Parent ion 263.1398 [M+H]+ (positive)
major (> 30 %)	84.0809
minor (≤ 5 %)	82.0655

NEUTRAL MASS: 262.1317
CANDIDATE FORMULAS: C11H19FN2O4 (-1.4 ppm), C14H18N2O3 (+3.0 ppm), C12H20F2N2S (+3.8 ppm), C9H19ClN6O (+6.2 ppm), C12H15FN6 (-6.5 ppm); 14 CHNOPSFCl formulas within 10 ppm
FORMULA: C14H18N2O3
PRECURSOR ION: C14H19N2O3+
GROUPS: ester; amide; methoxy; tertiary amine; benzene ring; pyrrolidine
SMILES: COC(=O)c1ccc(NC(=O)CN2CCCC2)cc1
INSTRUMENT: Bruker timsTOF Pro 2
COLLISION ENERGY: 60 eV
CCS: 168.6
